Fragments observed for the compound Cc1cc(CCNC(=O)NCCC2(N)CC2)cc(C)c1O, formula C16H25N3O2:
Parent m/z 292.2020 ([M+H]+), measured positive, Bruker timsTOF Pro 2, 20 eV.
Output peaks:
strong (>30%): 84.082 [C5H10N+]
medium (5-30%): 127.087 [C6H11N2O+] 149.097 [C10H13O+] 166.123 [C10H16NO+]
weak (<5%): 72.082 [C4H10N+] 209.129 [C11H17N2O2+]
Ion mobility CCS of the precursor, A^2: 165.6
